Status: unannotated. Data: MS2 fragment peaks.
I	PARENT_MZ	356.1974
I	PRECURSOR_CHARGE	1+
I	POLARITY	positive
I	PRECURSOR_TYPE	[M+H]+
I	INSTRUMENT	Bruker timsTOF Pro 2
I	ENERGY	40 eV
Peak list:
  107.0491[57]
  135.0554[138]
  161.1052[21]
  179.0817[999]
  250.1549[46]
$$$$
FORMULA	C20H25N3O3
SMILES	CC1Cc2c(C(=O)N3Cc4ccccc4OC(C)(C)C3)n[nH]c2C(C)O1
